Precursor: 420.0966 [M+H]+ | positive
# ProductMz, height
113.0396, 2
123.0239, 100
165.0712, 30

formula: C21H23BrFNO2
precursor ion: C21H24BrFNO2+
class: Organic oxygen compounds > Organooxygen compounds > Carbonyl compounds
name: bromperidol
smiles: O=C(CCCN1CCC(O)(c2ccc(Br)cc2)CC1)c1ccc(F)cc1
instrument: Orbitrap ID-X
collision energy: NCE 60%
